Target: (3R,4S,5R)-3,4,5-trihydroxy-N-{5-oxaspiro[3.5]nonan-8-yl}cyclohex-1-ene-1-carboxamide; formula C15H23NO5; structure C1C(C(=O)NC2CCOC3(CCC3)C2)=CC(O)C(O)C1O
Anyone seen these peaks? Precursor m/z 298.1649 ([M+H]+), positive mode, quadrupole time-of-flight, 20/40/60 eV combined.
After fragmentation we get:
> 30 %	298.166 [C15H24NO5+]
5–30 %	230.103 [C10H16NO5+] 174.077 [C7H12NO4+] 156.066 [C7H10NO3+] 125.097 [C8H13O+] 83.050 [C5H7O+] 81.070 [C6H9+] 79.055 [C6H7+]
